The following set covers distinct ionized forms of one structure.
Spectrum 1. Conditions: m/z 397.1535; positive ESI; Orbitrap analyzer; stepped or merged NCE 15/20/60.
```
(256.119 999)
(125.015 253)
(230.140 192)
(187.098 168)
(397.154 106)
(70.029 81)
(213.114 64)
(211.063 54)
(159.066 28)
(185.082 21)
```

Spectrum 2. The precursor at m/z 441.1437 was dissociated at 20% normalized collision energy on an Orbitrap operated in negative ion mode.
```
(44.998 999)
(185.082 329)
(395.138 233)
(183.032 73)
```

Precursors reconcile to 396.1462 from 397.1535 as [M+H]+; 396.1455 from 441.1437 as [M+HCOO]-.
Formula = C20H21ClN6O
Fragments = from the [M+HCOO]- precursor, 395.138 C20H20ClN6O-; 185.082 C10H9N4-
Smiles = O=C(NCCn1nc(-c2cnccn2)cc1C1CC1)NCc1ccc(Cl)cc1
